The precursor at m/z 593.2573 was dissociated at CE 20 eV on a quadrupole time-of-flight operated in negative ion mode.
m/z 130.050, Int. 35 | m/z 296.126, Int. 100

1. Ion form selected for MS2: [2M-H]-
2. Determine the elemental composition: C13H19N3O5
3. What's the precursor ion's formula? C26H37N6O10-
4. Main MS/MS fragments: 296.126 C13H18N3O5-, 130.050 C5H8NO3-
5. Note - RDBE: 6
6. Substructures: carboxylic acid; urea; morpholine
7. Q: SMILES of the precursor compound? CC(C)(C)c1cc(NC(=O)N2CCOC(C(=O)O)C2)no1
